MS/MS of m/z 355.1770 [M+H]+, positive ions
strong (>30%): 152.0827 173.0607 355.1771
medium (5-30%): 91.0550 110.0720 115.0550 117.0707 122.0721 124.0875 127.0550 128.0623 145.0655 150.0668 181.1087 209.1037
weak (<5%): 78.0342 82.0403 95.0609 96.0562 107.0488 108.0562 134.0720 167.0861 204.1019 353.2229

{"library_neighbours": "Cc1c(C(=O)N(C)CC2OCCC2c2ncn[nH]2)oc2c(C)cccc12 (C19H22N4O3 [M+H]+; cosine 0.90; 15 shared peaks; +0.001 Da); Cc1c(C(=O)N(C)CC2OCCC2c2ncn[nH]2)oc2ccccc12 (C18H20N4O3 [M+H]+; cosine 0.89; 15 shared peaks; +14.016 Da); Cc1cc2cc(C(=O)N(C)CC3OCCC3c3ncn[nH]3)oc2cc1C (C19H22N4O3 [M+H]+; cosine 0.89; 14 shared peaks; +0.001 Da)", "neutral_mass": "354.1692", "candidate_formulas": "C19H22N4O3 (+1.5 ppm), C11H26N6O5S (+3.3 ppm), C14H23ClN8O (+3.9 ppm); 54 CHNOPSFCl formulas within 10 ppm", "formula": "C19H22N4O3", "fragments": "173.0607 C11H9O2+; 152.0827 C7H10N3O+; 145.0655 C10H9O+; 127.0550 C10H7+; 122.0721 C6H8N3+; 117.0707 C9H9+; 115.0550 C9H7+; 110.0720 C5H8N3+", "name": "3-ethyl-N-methyl-N-{[(2S,3S)-3-(1H-1,2,4-triazol-5-yl)oxolan-2-yl]methyl}-1-benzofuran-2-carboxamide", "smiles": "CCc1c(C(=O)N(C)CC2OCCC2c2ncn[nH]2)oc2ccccc12", "instrument": "Bruker timsTOF Pro 2", "collision_energy": "20/40/60 eV combined", "ccs": "187.5"}
